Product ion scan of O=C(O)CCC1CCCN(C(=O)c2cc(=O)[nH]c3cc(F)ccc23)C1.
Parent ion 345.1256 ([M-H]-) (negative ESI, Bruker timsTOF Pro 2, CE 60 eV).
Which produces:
strong (>30%): 134.0416 [C8H5FN-] 162.0359 [C9H5FNO-] 142.0300 [C9H4NO-]
medium (5-30%): 114.0352 [C8H4N-] 149.0278 175.0440
weak (<5%): 271.0893 [C15H12FN2O2-] 188.0504
CCS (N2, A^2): 177.6
